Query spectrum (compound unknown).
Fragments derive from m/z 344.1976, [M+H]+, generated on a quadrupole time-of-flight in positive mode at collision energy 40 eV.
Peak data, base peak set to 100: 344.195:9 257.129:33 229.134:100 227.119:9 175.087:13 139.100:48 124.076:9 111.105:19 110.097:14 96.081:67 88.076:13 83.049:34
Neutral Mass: 343.1896
Formula: C19H25N3O3
Rdbe: 9
Groups: amide, tertiary amine, nitrile, benzene ring, morpholine, pyrrolidine
Smiles: CC1CN(CCOc2ccc(C#N)cc2)CC1C(=O)N1CCOCC1
